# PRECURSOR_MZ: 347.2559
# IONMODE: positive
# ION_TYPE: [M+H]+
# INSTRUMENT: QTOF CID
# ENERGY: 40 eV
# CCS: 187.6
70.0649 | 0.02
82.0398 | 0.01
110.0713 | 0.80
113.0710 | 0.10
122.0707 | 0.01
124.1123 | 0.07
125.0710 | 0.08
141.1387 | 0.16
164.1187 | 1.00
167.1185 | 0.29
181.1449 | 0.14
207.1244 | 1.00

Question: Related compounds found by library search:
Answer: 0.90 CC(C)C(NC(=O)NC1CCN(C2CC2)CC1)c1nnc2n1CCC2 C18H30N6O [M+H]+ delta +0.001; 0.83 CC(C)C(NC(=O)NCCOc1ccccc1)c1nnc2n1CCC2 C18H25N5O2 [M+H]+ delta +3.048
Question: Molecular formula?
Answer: C18H30N6O
Question: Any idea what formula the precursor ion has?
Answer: C18H31N6O+
Question: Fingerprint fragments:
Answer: 70.0649 = pyrrolinium (proline/pyrrolidine immonium)
Question: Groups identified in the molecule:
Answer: tertiary amine; urea; pyrrolidine
Question: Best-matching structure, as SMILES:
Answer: CC(C)C(NC(=O)NC1CCN(CC2CC2)C1)c1nnc2n1CCC2
